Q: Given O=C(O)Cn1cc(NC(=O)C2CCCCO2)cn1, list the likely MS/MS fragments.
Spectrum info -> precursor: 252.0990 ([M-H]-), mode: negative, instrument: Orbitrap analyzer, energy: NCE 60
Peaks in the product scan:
41.9980 [999] "CNO-" | 67.0296 [98] "C3H3N2-" | 128.0710 [83]
